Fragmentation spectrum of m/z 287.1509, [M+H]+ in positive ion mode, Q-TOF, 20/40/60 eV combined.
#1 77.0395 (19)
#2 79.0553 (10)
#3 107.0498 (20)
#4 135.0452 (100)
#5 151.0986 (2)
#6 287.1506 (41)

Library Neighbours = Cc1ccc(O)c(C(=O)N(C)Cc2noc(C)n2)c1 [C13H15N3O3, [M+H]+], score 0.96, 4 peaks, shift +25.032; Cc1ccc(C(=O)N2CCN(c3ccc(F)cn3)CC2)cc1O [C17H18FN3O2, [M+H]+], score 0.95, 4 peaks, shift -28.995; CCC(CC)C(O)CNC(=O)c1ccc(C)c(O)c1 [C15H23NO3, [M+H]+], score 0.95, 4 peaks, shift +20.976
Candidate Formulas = C15H18N4O2 (+2.3 ppm), C11H23FO7 (+2.9 ppm), C15H26OS2 (+3.9 ppm), C12H22ClF3N2 (+4.4 ppm), C8H15FN10O (+7.7 ppm); 23 CHNOPSFCl formulas within 10 ppm
Formula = C15H18N4O2
Fragments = 135.0452 C8H7O2+; 107.0498 C7H7O+; 79.0553 C6H7+; 77.0395 C6H5+
Diagnostic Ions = 77.0395 = phenyl
Smiles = Cc1nc(C2CCN(C(=O)c3ccc(C)c(O)c3)C2)n[nH]1
Name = 2-methyl-5-[3-(5-methyl-1H-1,2,4-triazol-3-yl)pyrrolidine-1-carbonyl]phenol
